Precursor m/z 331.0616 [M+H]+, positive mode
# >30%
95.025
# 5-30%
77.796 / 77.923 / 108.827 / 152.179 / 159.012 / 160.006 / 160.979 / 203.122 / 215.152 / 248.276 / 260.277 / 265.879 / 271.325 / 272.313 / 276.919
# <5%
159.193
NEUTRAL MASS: 330.0538
FORMULA: C14H16Cl2N2O3
SMILES: CC(Oc1cc(Cl)cc(Cl)c1)C(=O)N1CCCC1C(N)=O
INSTRUMENT: Bruker timsTOF Pro 2
COLLISION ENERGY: 40 eV
CCS: 242.0
